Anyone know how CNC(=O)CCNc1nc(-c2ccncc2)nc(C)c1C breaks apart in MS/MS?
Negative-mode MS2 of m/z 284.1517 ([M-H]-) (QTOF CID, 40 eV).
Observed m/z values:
**>30%** 199.099 [C11H11N4-]
**5-30%** 72.045 [C3H6NO-]; 211.098 [C12H11N4-]
**<5%** 120.056 [C6H6N3-]; 182.072 [C11H8N3-]; 209.083 [C12H9N4-]
CCS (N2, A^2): 172.4
